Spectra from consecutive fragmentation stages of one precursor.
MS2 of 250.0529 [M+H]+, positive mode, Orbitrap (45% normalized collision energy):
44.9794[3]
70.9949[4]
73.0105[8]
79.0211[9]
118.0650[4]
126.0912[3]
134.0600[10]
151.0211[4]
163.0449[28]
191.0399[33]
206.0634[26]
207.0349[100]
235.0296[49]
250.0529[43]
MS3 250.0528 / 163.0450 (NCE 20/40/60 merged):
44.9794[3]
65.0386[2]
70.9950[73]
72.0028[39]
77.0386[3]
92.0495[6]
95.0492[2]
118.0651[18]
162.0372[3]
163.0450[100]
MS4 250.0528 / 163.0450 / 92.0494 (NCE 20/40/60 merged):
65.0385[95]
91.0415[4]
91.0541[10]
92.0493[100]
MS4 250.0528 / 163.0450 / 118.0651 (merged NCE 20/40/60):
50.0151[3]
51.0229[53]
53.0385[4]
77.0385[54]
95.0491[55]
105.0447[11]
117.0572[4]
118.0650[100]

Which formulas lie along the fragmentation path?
C12H12NO3S+, minus C3H3O3 gives C9H9NS+, minus CHS gives C8H8N+
formula	C12H11NO3S
smiles	COc1ccc(-c2nc(C)c(C(=O)O)s2)cc1
